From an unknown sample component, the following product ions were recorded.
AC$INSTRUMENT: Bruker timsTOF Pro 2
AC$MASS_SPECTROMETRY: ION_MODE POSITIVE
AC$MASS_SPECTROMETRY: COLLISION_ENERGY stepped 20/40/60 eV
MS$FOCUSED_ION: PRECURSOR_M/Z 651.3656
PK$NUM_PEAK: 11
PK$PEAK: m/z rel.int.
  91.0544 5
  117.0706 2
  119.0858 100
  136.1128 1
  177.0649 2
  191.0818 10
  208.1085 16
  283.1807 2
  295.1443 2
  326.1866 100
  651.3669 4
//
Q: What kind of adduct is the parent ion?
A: [2M+H]+
Q: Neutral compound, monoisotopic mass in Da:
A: 325.1790
Q: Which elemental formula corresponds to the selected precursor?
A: C38H47N6O4+
Q: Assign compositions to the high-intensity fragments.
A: 326.1866 C19H24N3O2+, 208.1085 C10H14N3O2+, 191.0818 C10H11N2O2+, 119.0858 C9H11+, 91.0544 C7H7+
Q: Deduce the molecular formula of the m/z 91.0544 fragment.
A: C7H7+
Q: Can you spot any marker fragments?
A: 91.0544 = benzyl/tropylium
Q: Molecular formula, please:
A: C19H23N3O2
Q: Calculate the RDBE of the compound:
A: 10
Q: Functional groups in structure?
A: amide; urea; benzene ring
Q: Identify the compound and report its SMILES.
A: CCc1ccc(CNC(=O)NCc2cccc(C(=O)NC)c2)cc1
